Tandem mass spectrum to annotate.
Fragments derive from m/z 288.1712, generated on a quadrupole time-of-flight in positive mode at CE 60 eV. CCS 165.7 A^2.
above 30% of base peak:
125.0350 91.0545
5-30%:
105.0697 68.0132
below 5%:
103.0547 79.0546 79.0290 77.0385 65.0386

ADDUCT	[M+H]+
FORMULA	C16H21N3O2
SMILES	Cn1nc(C(=O)NCC(C)(C)Cc2ccccc2)cc1O
NAME	N-(2,2-dimethyl-3-phenylpropyl)-5-hydroxy-1-methyl-1H-pyrazole-3-carboxamide
